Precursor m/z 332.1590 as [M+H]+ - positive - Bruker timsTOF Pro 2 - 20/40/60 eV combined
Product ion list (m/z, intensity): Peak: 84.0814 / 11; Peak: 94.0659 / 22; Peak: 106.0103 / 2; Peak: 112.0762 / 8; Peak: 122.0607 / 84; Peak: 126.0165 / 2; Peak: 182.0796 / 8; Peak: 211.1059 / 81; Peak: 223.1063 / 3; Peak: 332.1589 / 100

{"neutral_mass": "331.1508", "precursor_ion": "C15H21F3N3O2+", "formula": "C15H20F3N3O2", "rdbe": "6", "groups": "amide, tertiary amine, pyridine, piperidine, trifluoromethyl", "smiles": "Cc1ccc(O)c(CN2CCCC(C(=O)NCC(F)(F)F)C2)n1"}
